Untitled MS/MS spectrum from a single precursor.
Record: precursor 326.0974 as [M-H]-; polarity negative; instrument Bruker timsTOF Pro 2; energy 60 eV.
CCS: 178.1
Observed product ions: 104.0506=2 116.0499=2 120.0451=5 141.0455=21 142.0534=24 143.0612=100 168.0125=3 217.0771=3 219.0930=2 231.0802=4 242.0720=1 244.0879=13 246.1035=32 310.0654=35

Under [M-H]-, neutral M equals 326.0974 + 1.0073 = 327.1047 Da.
Even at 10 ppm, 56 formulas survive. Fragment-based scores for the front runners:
C17H17N3O2S +1.6 ppm, 100%
C14H18FN3O3S -1.9 ppm, 100%
C12H12F3N7O -2.6 ppm, 100%
Candidates C17H17N3O2S and C12H12F3N7O explain the spectrum equally; C17H17N3O2S is correct (+1.6 ppm, RDBE 11).
Fragment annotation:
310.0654 C16H12N3O2S-, loss of CH4
168.0125 C7H6NO2S-, loss of C10H10N2
143.0612 C9H7N2-, loss of C8H9NO2S
142.0534 C9H6N2-, loss of C8H10NO2S
141.0455 C9H5N2-, loss of C8H11NO2S
Bond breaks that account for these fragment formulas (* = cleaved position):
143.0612 *Nc1ccc2ncccc2c1
142.0534 *Nc1ccc2ncccc2c1
141.0455 *Nc1ccc2ncccc2c1
Taken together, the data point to 3-(dimethylamino)-N-(quinolin-6-yl)benzene-1-sulfonamide (C17H17N3O2S; CN(C)c1cccc(S(=O)(=O)Nc2ccc3ncccc3c2)c1).
